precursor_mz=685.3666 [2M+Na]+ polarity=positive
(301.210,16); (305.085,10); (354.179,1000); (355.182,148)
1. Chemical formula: C18H25N3O3
2. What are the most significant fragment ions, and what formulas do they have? 354.179 C18H25N3NaO3+
3. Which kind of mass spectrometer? Bruker timsTOF Pro 2
4. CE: stepped 20/40/60 eV
5. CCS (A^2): 251.6
